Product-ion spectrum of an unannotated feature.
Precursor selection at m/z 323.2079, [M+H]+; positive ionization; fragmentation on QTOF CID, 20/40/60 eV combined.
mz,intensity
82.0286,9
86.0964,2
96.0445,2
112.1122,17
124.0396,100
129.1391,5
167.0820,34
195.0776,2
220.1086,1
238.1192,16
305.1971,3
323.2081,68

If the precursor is [M+H]+, then M = 323.2079 - 1.0073 = 322.2006 Da.
Only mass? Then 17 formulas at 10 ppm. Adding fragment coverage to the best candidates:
C16H26N4O3 +0.4 ppm, 100%
C9H26N10OS -1.7 ppm, 47%
C11H27ClN8O +3.1 ppm, 93%
C10H27N8O2P +3.6 ppm, 28%
Fragment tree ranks C16H26N4O3 first (+0.4 ppm, RDBE 6).
Product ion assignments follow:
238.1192 C11H16N3O3+, loss of piperidine (C5H11N)
167.0820 C8H11N2O2+, loss of C8H16N2O
129.1391 C7H17N2+, loss of C9H10N2O3
124.0396 C6H6NO2+, loss of C10H21N3O
112.1122 C7H14N+, loss of C9H13N3O3
82.0286 C4H4NO+, loss of C12H23N3O2
Which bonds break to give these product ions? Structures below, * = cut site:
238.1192 *CCNC(=O)C(C)NC(=O)c1nc(C)oc1C
167.0820 *C(C)NC(=O)c1nc(C)oc1C
129.1391 *NCCN1CCCCC1
124.0396 *C(=O)c1nc(C)oc1C
Identity: (2R)-2-[(2,5-dimethyl-1,3-oxazol-4-yl)formamido]-N-[2-(piperidin-1-yl)ethyl]propanamide, C16H26N4O3, structure Cc1nc(C(=O)NC(C)C(=O)NCCN2CCCCC2)c(C)o1.
